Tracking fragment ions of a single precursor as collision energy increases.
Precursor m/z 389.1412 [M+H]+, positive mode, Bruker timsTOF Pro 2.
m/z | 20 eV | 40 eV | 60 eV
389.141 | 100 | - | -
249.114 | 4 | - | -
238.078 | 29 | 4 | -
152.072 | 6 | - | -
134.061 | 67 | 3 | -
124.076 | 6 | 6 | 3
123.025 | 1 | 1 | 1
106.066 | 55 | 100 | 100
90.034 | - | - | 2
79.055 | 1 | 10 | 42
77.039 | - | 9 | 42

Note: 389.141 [C22H18FN4O2+] is the top peak at low CE, replaced by 106.066 [C7H8N+] once the energy is high.
formula: C22H17FN4O2
smiles: Cc1ccc(-c2nc(-c3cccc(NC(=O)c4ccccc4F)c3)no2)nc1C
name: N-{3-[5-(5,6-dimethylpyridin-2-yl)-1,2,4-oxadiazol-3-yl]phenyl}-2-fluorobenzamide
